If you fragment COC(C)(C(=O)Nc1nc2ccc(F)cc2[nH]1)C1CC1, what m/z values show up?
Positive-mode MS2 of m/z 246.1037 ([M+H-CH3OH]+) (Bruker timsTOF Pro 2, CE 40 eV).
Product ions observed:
mzs: [178.042,150.047,110.041,108.025,123.036,83.031]
intensities: [100,31,8,6,4,3]
annotation: ["C8H5FN3O+","C7H5FN3+",null,null,null,null]
